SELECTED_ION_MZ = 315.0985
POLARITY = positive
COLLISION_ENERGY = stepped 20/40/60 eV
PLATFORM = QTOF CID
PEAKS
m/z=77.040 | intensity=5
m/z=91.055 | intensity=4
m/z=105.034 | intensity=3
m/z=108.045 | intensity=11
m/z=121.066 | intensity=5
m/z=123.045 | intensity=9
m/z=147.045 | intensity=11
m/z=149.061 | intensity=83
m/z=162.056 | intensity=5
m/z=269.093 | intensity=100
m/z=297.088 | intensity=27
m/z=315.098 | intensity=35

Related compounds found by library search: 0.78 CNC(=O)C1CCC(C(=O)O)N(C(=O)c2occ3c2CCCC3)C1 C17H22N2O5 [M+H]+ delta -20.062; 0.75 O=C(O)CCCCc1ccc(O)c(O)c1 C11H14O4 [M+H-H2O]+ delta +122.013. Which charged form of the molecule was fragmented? [M+H]+. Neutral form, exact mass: 314.0903. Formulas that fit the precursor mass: C13H15FN2O6 (-0.6 ppm), C11H15ClF4N4 (-2.9 ppm), C16H14N2O5 (+3.0 ppm), C13H18N2O5S (-7.7 ppm); 61 CHNOPSFCl formulas within 10 ppm. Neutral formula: C16H14N2O5. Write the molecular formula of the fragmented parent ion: C16H15N2O5+. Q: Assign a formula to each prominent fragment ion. 297.088 C16H13N2O4+, 269.093 C15H13N2O3+, 149.061 C9H9O2+. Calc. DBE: 11. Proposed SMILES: O=C(NCc1ccc2c(c1)OCCO2)c1ccc(C(=O)O)nc1.
